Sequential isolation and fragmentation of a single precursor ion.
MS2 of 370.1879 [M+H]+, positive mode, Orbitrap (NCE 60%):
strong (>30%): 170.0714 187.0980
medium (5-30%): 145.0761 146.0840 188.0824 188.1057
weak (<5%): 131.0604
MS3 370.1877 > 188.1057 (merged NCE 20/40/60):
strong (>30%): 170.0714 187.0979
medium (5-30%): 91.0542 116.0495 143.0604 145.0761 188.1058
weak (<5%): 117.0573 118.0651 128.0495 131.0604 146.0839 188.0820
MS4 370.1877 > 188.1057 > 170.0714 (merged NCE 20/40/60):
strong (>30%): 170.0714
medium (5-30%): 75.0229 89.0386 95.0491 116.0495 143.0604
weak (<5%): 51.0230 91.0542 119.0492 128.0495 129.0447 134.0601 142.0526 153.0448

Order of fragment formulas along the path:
C19H24N5O3+ -(C9H12NO3)-> C10H12N4+ -(H4N)-> C10H8N3+
1. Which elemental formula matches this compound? C19H23N5O3
2. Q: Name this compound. trimetrexate
3. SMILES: COc1cc(NCc2ccc3nc(N)nc(N)c3c2C)cc(OC)c1OC
